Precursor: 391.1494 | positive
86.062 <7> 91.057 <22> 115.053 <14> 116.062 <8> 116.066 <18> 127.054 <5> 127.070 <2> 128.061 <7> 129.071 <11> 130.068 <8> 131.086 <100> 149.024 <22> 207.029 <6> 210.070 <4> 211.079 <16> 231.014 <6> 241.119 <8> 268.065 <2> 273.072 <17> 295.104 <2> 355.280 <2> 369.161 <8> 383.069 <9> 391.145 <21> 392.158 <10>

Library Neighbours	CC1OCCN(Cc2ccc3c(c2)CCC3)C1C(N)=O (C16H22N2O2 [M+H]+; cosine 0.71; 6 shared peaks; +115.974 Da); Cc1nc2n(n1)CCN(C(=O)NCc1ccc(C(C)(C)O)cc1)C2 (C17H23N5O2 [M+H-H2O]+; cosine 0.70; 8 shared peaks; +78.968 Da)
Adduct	[M+H]+
Candidate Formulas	C14H31ClN2O4S2 (+1.9 ppm), C20H23FN2O3S (+2.0 ppm), C10H18F4N8O4 (+8.7 ppm); 136 CHNOPSFCl formulas within 10 ppm
Formula	C20H23FN2O3S
Fragments	210.070 C14H9FN+; 131.086 C10H11+; 128.061 C10H8+; 127.054 C10H7+; 116.062 C9H8+; 115.053 C9H7+; 86.062 C4H8NO+
Name	N-[(2-cyclopropylphenyl)methyl]-4-fluoro-3-(morpholine-4-sulfonyl)aniline
Smiles	O=S(=O)(c1cc(NCc2ccccc2C2CC2)ccc1F)N1CCOCC1
Instrument	Bruker timsTOF Pro 2
Collision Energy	stepped 20/40/60 eV
Ccs	211.4
